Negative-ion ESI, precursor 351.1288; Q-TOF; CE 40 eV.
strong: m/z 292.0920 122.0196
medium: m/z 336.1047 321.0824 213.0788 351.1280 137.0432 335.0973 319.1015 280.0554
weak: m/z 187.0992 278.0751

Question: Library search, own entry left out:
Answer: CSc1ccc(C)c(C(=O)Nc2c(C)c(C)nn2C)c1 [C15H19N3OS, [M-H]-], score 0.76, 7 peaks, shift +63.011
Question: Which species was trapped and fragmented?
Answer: [M-H]-
Question: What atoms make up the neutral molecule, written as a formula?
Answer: C19H20N4OS
Question: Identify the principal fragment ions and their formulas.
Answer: 336.1047 C18H16N4OS-, 335.0973 C18H15N4OS-, 321.0824 C17H13N4OS-, 319.1015 C18H15N4S-, 213.0788 C11H9N4O-, 187.0992 C10H11N4-, 137.0432 C8H9S-, 122.0196 C7H6S-
Question: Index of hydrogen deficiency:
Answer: 12
Question: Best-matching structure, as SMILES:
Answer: c1(C)ccc(SC)cc1C(=O)Nc1ccc(-n2nc(C)cc2C)nc1
